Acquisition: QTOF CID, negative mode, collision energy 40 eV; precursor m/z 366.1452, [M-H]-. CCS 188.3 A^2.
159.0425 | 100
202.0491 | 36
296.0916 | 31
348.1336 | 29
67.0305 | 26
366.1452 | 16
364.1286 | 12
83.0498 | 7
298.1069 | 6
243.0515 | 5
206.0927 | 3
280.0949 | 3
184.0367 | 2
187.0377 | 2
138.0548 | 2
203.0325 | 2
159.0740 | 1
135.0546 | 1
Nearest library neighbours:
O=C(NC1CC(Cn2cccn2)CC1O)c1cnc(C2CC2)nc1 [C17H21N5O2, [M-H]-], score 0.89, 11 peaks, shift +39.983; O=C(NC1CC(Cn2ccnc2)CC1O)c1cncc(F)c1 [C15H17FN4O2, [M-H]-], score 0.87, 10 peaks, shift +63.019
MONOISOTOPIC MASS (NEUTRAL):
367.1508
Predicted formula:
C18H20F3N3O2
Unsaturation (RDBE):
9
Deduced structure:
Cc1cc(C(F)(F)F)ccc1C(=O)NC1CC(Cn2ccnc2)CC1O
Name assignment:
rac-N-[(1R,2R)-2-hydroxy-4-[(1H-imidazol-1-yl)methyl]cyclopentyl]-2-methyl-4-(trifluoromethyl)benzamide
